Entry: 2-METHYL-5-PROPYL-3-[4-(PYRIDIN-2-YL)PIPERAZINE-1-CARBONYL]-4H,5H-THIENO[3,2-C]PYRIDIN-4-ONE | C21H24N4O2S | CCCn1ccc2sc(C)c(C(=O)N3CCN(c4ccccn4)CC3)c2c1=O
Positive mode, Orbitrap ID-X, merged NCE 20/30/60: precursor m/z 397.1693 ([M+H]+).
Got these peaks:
397.169 | 54; 252.069 | 25
234.058 | 100; 210.022 | 31
192.011 | 32; 164.016 | 7
